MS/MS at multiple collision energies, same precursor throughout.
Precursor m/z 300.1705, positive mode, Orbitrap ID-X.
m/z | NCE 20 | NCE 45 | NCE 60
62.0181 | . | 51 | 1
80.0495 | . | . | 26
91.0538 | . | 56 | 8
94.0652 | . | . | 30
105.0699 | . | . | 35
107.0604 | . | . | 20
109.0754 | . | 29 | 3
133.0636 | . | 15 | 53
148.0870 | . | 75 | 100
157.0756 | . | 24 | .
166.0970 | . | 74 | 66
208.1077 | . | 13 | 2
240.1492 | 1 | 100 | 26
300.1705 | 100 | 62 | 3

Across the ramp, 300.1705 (C17H22N3O2+) is the base peak at the low end and 148.0870 (C8H10N3+) at the high end.
ADDUCT: [M+H]+
FRAGMENTS: 240.1492 C15H18N3+; 208.1077 C10H14N3O2+; 166.0970 C8H12N3O+; 157.0756 C10H9N2+; 148.0870 C8H10N3+; 133.0636 C7H7N3+; 107.0604 C6H7N2+; 105.0699 C8H9+
FORMULA: C17H21N3O2
SMILES: COC(=O)C1CCc2nnc(Cc3ccccc3C)n2CC1
